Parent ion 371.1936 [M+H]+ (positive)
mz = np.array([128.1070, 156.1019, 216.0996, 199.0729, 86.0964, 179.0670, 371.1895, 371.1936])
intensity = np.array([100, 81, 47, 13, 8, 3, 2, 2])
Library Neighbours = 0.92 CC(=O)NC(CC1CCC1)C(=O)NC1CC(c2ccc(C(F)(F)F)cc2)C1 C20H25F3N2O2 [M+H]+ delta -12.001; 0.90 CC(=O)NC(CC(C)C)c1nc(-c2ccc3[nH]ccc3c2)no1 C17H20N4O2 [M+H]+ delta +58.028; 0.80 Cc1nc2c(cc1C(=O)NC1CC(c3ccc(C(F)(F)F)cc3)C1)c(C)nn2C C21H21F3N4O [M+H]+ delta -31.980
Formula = C19H25F3N2O2
Fragments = 216.0996 C11H13F3N+, 156.1019 C8H14NO2+, 128.1070 C7H14NO+
Smiles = CCC(C)C(NC(C)=O)C(=O)NC1CC(c2ccc(C(F)(F)F)cc2)C1
Instrument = Orbitrap ID-X
Collision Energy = NCE 15
